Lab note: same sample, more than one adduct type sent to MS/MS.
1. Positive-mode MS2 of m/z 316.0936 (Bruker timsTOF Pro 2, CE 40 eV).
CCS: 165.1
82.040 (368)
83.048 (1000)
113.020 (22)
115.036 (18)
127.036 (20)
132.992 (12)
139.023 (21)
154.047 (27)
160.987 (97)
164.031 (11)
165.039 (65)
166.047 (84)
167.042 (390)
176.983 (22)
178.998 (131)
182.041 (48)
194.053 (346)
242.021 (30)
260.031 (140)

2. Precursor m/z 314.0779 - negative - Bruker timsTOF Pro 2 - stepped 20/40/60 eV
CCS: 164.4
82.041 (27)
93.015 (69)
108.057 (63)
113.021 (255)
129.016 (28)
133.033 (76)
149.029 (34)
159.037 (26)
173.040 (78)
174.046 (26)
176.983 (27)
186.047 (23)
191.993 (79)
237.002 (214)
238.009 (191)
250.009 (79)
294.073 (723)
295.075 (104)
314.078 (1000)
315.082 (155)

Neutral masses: 315.0863 from 316.0936 as [M+H]+, 315.0852 from 314.0779 as [M-H]-.
Formula	C13H15F2N3O2S
Fragments	from the [M+H]+ precursor, 260.031 C9H8F2N3O2S+; 242.021 C9H6F2N3OS+; 178.998 C6H5F2O2S+; 160.987 C6H3F2OS+; 82.040 C3H4N3+
Smiles	c1(NS(=O)(=O)c2cccc(F)c2F)ccnn1C(C)CC
